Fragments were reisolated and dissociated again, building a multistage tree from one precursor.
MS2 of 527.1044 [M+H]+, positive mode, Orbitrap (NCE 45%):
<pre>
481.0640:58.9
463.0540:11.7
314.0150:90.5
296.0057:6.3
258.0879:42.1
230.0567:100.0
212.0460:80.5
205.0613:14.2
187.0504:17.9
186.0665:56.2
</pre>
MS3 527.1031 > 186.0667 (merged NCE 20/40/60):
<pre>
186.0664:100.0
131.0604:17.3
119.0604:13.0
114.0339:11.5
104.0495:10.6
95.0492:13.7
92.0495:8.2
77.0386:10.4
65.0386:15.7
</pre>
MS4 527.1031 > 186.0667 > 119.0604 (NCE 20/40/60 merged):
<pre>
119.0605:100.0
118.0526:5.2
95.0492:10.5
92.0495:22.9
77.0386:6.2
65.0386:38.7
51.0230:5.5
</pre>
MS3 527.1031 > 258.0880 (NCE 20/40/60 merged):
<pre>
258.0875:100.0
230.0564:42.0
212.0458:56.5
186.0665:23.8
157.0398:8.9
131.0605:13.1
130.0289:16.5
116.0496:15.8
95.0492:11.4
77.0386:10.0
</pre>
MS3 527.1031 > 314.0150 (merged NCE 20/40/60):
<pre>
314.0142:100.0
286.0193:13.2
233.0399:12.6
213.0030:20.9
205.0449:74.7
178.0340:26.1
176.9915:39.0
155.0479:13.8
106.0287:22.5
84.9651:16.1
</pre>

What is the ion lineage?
C24H18ClF2N6O4+ -(C14H10ClF2N3O3)-> C10H8N3O+
FORMULA	C24H17ClF2N6O4
SMILES	CCOC(=O)c1cnn(-c2ccccc2)c1NC(=O)c1cc2nc(-c3ccco3)cc(C(F)(F)Cl)n2n1
NAME	Mycro3
